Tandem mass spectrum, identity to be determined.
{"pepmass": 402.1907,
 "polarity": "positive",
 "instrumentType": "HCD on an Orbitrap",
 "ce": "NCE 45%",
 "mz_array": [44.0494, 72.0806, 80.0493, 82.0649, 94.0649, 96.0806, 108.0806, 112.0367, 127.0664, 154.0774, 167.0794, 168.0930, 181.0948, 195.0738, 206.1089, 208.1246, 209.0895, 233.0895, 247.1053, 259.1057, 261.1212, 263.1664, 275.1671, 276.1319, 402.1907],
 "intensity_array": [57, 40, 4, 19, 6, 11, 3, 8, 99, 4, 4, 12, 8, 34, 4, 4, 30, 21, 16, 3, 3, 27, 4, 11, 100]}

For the [M+H]+ case the neutral comes to 402.1907 - 1.0073 = 401.1834 Da.
formula_candidates=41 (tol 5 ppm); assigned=C18H23F4N5O; error=-1.1 ppm; rdbe=8
Candidate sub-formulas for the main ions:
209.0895 C8H12F3N2O+, loss of C10H12FN3
195.0738 C7H10F3N2O+, loss of C11H14FN3
127.0664 C6H8FN2+, loss of C12H16F3N3O
72.0806 C4H10N+, loss of C14H14F4N4O
44.0494 C2H6N+, loss of C16H18F4N4O
Q: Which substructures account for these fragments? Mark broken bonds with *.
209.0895 *CN(C*)C1CCN(CC(F)(F)F)C1=O
127.0664 *c1ncnc(CC)c1F
The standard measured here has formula C18H23F4N5O and structure CCc1ncnc(N2CC3CN(C4CCN(CC(F)(F)F)C4=O)CC3C2)c1F.
